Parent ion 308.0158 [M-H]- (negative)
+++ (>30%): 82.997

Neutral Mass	309.0226
Formula	C14H12ClNO3S
Fragments	82.997 C4H3S-
Groups	carboxylic acid; amide; benzene ring; thiophene; aryl chloride
Smiles	O=C(O)CC(NC(=O)c1cccs1)c1ccccc1Cl
Instrument	Bruker timsTOF Pro 2
Collision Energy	60 eV
Ccs	171.4
